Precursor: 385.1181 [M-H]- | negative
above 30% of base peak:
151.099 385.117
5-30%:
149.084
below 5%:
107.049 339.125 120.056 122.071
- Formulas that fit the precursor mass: C18H19ClN6O2 (-1.1 ppm), C23H24ClFS (-4.5 ppm), C16H20F2N4O3S (+7.7 ppm); 143 CHNOPSFCl formulas within 10 ppm
- Determine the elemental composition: C18H19ClN6O2
- MS2 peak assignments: 151.099 C7H11N4-; 149.084 C7H9N4-
- What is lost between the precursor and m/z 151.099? C11H7ClN2O2
- Substructures: amide, benzene ring, piperidine, aryl chloride
- Please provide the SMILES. O=C(CCc1nc(-c2ccc(Cl)cc2)no1)N1CCC(c2nnc[nH]2)CC1
- Substance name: 3-[3-(4-chlorophenyl)-1,2,4-oxadiazol-5-yl]-1-[4-(4H-1,2,4-triazol-3-yl)piperidin-1-yl]propan-1-one
- Instrument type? Bruker timsTOF Pro 2
- CE: stepped 20/40/60 eV
- CCS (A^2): 204.9
